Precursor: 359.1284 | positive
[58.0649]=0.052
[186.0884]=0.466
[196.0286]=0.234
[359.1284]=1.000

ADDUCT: [M+Na]+
FORMULA: C16H18F2N4O2
PRECURSOR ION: C16H18F2N4NaO2+
SMILES: CC1COc2ccccc2CN1C(=O)Nc1ccn(CC(F)F)n1
INSTRUMENT: Orbitrap ID-X
COLLISION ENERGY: merged NCE 20/30/60
